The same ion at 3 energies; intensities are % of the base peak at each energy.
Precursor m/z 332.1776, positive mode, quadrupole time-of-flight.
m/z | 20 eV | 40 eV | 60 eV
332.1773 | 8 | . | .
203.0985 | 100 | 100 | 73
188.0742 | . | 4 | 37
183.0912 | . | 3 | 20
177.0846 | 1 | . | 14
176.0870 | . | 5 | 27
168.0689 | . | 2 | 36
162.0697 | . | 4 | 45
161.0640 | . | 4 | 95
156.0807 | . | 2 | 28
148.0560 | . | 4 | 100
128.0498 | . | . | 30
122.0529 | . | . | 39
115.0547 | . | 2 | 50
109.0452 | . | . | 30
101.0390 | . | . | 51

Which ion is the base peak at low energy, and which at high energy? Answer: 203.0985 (C12H12FN2+) and 148.0560 (C9H7FN+), respectively.
{"adduct": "[M+H]+", "fragments": "203.0985 C12H12FN2+, 188.0742 C11H9FN2+, 183.0912 C12H11N2+, 177.0846 C10H10FN2+, 176.0870 C11H11FN+, 161.0640 C10H8FN+, 148.0560 C9H7FN+, 122.0529 C8H7F+", "formula": "C18H22FN3O2", "smiles": "Cc1cnn(-c2ccc(C(C)NC(=O)C3CCOCC3)cc2F)c1"}
